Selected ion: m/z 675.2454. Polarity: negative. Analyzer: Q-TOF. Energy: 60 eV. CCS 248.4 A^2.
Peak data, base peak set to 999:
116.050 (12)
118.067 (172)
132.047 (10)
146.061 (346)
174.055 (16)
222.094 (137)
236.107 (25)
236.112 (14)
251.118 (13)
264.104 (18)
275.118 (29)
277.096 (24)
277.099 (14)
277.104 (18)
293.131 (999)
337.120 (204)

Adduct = [2M-H]-
Formula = C19H18N2O4
Smiles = CC(=O)NCc1ccc(C(=O)N2CCc3cc(C(=O)O)ccc32)cc1
Name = 1-[4-(acetamidomethyl)benzoyl]-2,3-dihydro-1H-indole-5-carboxylic acid
